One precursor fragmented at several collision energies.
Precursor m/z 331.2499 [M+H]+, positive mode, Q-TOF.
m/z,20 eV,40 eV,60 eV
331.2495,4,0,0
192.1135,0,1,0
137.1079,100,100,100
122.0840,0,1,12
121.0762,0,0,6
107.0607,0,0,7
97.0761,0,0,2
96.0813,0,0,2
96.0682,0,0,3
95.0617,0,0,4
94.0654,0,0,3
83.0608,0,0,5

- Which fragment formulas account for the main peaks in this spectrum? 137.1079 C8H13N2+; 122.0840 C7H10N2+
- Formula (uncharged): C19H30N4O
- Please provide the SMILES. Cn1ccnc1C1N(C(=O)NCC(C)(C)C2=CCCC2)CC1(C)C
